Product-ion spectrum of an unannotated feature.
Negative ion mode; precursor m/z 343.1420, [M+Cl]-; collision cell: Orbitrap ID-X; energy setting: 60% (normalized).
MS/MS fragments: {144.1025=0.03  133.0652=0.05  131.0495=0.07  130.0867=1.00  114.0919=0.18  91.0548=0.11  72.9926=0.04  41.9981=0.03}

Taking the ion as [M+Cl]-, the neutral mass is 343.1420 - 34.9694 = 308.1726 Da.
5 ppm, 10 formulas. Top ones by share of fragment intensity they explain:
C10H25N6O3P +0.1 ppm, 85%
C11H25ClN6O2 -0.5 ppm, 83%
C9H21FN8O3 +1.7 ppm, 85%
C16H24N2O4 -3.3 ppm, 100%
Formula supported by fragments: C16H24N2O4, -3.3 ppm, RDBE 6.
Formulas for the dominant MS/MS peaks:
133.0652 C9H9O-, loss of C7H15ClN2O3
131.0495 C9H7O-, loss of C7H17ClN2O3
130.0867 C6H12NO2-, loss of C10H12ClNO2
114.0919 C6H12NO-, loss of C10H12ClNO3
91.0548 C7H7-, loss of C9H17ClN2O4
Which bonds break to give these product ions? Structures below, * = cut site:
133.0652 *C(O)C(*)Cc1ccccc1
131.0495 *C(O)C(*)Cc1ccccc1
130.0867 *NC(CC(C)C)C(=O)O
91.0548 *Cc1ccccc1
Compound: Bestatin. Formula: C16H24N2O4. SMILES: CC(C)CC(NC(=O)C(O)C(N)Cc1ccccc1)C(=O)O.
NP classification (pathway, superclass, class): Amino acids and Peptides > Small peptides
